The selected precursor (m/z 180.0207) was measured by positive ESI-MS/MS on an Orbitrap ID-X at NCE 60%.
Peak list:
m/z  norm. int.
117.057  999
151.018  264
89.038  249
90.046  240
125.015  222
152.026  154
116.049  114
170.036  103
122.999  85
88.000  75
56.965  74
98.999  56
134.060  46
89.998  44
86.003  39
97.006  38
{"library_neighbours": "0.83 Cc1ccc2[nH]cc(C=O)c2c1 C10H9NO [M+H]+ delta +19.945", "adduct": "[M+H-H2O]+", "candidate_formulas": "C8H8NO3P (-1.0 ppm), C7H4FN3O3 (+1.6 ppm), C9H8ClNO2 (-1.9 ppm); 5 CHNOPSFCl formulas within 5 ppm", "formula": "C9H8ClNO2", "precursor_ion": "C9H7ClNO+", "rdbe": "6", "groups": "carboxylic acid, aniline nitrogen, benzene ring, aryl chloride", "smiles": "O=C(O)c1cc2c(cc1Cl)NCC2"}
